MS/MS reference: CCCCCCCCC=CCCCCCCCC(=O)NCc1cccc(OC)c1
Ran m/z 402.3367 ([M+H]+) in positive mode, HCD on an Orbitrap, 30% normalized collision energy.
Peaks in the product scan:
121.0643 : 100% (C8H9O+)
402.3366 : 11% (C26H44NO2+)
138.0909 : 6% (C8H12NO+)
